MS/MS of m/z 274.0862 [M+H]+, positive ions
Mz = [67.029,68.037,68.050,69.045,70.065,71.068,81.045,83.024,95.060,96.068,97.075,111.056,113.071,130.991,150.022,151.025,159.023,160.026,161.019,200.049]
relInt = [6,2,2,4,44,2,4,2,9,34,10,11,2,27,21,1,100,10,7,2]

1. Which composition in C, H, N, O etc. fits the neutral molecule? C10H15N3O4S
2. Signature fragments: 70.065 = pyrrolinium (proline/pyrrolidine immonium)
3. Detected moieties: carboxylic acid, sulfonamide, pyrrolidine, pyrazole
4. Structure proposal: CCn1cc(S(=O)(=O)N2CCCC2C(=O)O)cn1
5. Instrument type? Bruker timsTOF Pro 2
6. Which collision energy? 40 eV
7. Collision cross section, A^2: 159.0
